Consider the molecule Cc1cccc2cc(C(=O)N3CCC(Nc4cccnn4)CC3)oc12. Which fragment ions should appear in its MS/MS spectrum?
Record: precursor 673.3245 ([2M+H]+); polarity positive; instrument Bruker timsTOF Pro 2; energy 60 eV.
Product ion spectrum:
[84.0806,2]|[96.0557,17]|[108.0585,2]|[110.0623,6]|[159.0450,100]|[188.0708,5]|[205.1095,31]|[224.1082,2]|[240.1024,7]|[242.1172,72]|[337.1657,75]
Ion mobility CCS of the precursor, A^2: 250.2
